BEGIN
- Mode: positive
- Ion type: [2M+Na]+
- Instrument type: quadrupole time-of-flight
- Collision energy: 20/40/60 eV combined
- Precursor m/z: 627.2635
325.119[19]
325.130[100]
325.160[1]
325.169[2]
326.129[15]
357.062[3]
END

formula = C15H18N4O3
